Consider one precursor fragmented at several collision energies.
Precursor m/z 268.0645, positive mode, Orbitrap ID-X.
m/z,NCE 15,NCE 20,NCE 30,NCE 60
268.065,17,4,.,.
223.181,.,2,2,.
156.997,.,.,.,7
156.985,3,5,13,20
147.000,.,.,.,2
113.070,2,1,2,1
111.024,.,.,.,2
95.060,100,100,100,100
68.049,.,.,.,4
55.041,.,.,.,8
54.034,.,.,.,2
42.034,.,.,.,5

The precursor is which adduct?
[M+H]+
Key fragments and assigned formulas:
156.985 C7H3ClFO+, 95.060 C5H7N2+
Write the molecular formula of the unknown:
C12H11ClFN3O
Report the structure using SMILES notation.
c1cc(CNC(=O)c2ccc(F)cc2Cl)nn1C
